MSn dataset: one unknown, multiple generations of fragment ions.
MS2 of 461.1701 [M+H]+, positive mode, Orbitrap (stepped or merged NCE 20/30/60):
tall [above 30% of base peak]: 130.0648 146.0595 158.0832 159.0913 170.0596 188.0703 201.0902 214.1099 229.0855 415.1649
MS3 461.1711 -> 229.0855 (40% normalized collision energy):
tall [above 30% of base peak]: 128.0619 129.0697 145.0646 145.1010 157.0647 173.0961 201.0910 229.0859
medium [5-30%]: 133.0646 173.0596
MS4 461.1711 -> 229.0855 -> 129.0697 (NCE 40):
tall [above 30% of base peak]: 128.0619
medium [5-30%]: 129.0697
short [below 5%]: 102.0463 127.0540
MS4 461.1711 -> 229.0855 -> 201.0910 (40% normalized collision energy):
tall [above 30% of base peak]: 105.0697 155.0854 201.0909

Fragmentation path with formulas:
C26H25N2O6+ -(C12H12N2O3)-> C14H13O3+ -(C4H4O3)-> C10H9+
C26H25N2O6+ -(C12H12N2O3)-> C14H13O3+ -(CO)-> C13H13O2+
Identify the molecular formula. C26H24N2O6
Give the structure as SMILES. CC(Oc1ccc2c3c(c(=O)oc2c1)CCC3)C(=O)NC(Cc1c[nH]c2ccccc12)C(=O)O
So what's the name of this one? EiM07-17155
